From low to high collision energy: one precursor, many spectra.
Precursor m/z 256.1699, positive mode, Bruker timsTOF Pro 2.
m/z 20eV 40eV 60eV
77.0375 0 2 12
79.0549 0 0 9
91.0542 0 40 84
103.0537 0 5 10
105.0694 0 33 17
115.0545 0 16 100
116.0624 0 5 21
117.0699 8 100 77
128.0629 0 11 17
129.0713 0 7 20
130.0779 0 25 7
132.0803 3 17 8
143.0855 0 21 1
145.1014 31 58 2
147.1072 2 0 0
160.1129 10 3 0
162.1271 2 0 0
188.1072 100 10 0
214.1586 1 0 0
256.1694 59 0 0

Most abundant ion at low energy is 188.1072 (C12H14NO+); at high energy it is 115.0545 (C9H7+).
Q: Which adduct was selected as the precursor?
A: [M+H-NH3]+
Q: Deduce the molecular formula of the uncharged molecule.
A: C17H24N2O
Q: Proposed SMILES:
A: CCC1c2ccccc2CCN1C(=O)CC1(N)CCC1
